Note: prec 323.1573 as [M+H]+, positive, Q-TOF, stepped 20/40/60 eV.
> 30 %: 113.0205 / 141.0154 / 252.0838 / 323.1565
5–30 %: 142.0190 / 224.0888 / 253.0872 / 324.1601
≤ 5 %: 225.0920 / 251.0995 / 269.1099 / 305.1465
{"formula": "C17H20F2N2O2", "groups": "amide; benzene ring; piperidine; aryl fluoride", "smiles": "O=C(NCC1CC1)C1CCCN(C(=O)c2cc(F)cc(F)c2)C1"}
